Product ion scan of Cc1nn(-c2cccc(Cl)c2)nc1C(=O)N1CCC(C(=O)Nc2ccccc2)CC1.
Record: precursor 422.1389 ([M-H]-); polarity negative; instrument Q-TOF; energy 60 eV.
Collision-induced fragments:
{"msms": [[92.0520,100],[165.0217,56],[135.9958,43],[151.0084,39],[125.0035,29],[192.0327,20],[192.0387,3]]}
CCS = 215.3
